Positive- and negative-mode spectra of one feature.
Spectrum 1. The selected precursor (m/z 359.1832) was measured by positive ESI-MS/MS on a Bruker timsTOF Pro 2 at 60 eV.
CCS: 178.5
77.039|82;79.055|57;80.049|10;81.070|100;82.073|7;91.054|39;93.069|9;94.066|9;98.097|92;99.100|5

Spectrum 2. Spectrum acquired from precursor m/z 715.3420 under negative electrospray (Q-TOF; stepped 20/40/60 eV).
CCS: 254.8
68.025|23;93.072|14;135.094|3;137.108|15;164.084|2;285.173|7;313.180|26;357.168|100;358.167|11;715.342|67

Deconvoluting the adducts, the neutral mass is 358.1759 from 359.1832 as [M+H]+, 358.1746 from 715.3420 as [2M-H]-.
Question: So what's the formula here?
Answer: C17H22N6O3
Question: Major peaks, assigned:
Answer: from the [2M-H]- precursor, 357.168 C17H21N6O3-; 313.180 C16H21N6O-; 285.173 C16H21N4O-; 93.072 C7H9-; 68.025 C2H2N3-
Question: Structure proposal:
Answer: C#CCCC1(CCC(=O)NC2CCCCC2n2cc(C(=O)O)nn2)N=N1
